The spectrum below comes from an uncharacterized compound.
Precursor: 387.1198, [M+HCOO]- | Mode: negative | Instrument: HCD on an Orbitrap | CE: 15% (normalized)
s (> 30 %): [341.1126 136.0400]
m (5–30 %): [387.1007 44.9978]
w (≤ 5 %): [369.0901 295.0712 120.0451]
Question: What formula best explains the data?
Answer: C18H18N2O5
Question: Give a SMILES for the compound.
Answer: CCOC(=O)C(Cc1ccc([N+](=O)[O-])cc1)NC(=O)c1ccccc1
